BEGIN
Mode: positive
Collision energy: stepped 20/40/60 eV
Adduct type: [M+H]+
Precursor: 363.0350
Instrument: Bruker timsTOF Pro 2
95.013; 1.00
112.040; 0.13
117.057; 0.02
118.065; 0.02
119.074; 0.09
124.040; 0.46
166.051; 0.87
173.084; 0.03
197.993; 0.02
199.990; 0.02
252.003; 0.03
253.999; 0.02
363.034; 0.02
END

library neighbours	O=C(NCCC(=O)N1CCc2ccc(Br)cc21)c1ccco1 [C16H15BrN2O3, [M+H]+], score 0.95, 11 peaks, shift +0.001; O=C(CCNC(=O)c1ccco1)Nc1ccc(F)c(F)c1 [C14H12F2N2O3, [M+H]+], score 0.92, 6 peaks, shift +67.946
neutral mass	362.0266
formula	C16H15BrN2O3
precursor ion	C16H16BrN2O3+
fragments	166.051 C8H8NO3+, 124.040 C6H6NO2+, 95.013 C5H3O2+
smiles	O=C(NCCC(=O)N1CCc2cc(Br)ccc21)c1ccco1
